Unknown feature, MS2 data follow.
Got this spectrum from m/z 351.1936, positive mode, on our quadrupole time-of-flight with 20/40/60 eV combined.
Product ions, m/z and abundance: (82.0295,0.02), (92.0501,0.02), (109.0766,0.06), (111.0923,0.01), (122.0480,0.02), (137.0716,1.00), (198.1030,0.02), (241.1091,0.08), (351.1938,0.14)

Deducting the [M+H]+ adduct from the precursor gives 351.1936 - 1.0073 = 350.1863 Da.
formula_candidates=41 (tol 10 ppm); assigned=C19H22N6O; error=+2.3 ppm; rdbe=12
Can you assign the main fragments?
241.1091 C13H13N4O+, loss of C6H10N2
137.0716 C7H9N2O+, loss of C12H14N4
109.0766 C6H9N2+, loss of C13H14N4O
Which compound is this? 5-[1-(3-ethyl-1-methyl-1H-pyrazole-4-carbonyl)pyrrolidin-2-yl]-3-phenyl-1H-1,2,4-triazole, C19H22N6O, SMILES CCc1nn(C)cc1C(=O)N1CCCC1c1nc(-c2ccccc2)n[nH]1.
